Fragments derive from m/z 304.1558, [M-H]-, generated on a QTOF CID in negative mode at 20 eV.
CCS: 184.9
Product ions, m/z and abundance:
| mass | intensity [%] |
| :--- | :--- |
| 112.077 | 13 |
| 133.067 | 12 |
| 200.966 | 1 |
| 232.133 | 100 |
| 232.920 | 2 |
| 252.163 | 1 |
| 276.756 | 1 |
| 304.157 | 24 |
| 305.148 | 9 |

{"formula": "C17H23NO4", "groups": "carboxylic acid; amide; benzene ring", "smiles": "Cc1ccc(C2OCCCC2C(=O)N(C)CCC(=O)O)cc1"}
